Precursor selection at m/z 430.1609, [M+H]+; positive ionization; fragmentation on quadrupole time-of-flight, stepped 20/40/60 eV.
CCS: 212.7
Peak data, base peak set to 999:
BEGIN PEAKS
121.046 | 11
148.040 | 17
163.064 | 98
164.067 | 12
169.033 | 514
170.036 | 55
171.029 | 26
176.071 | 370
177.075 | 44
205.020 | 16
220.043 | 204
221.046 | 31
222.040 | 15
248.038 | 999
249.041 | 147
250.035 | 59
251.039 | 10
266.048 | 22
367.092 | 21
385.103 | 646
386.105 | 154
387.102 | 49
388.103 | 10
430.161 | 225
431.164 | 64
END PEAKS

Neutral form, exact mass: 429.1522
What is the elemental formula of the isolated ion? C22H25FN3O3S+
Exercise: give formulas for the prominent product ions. 385.103 C20H18FN2O3S+; 248.038 C12H10NO3S+; 220.043 C11H10NO2S+
Annotate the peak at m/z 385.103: C20H18FN2O3S+
What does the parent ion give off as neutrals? C2H7N (dimethylamine or ethylamine) to 385.103
From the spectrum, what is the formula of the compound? C22H24FN3O3S
Total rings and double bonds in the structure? 12
Detected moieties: amide; methoxy; tertiary amine; benzene ring; thiazole; aryl fluoride
In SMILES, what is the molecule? COc1ccc(-c2nc(C(=O)NCC(c3cccc(F)c3)N(C)C)cs2)cc1OC
